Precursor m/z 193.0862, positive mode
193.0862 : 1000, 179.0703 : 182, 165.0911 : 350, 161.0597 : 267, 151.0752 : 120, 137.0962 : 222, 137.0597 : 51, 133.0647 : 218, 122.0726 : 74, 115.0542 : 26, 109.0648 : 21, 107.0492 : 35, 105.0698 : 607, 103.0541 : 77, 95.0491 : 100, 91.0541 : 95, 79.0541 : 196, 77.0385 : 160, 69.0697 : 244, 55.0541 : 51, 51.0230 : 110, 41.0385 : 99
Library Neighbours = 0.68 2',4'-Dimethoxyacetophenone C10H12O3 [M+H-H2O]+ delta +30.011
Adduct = [M+H-2H2O]+
Formula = C11H16O5
Precursor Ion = C11H13O3+
Fragments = 179.0703 C10H11O3+; 165.0911 C10H13O2+; 161.0597 C10H9O2+; 137.0962 C9H13O+; 133.0647 C9H9O+
Class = Organoheterocyclic compounds > Pyrans > Pyranones and derivatives
Np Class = Polyketides; Cyclic polyketides
Smiles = COc1cc(=O)oc(C(C)C(C)O)c1CO
Name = (7S,8R)-(-)-Chlamydospordiol
Main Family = Nectriaceae
Instrument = Orbitrap ID-X, MSn scans merged into one pseudo-MS2
Collision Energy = NCE 20/30/40/60 merged
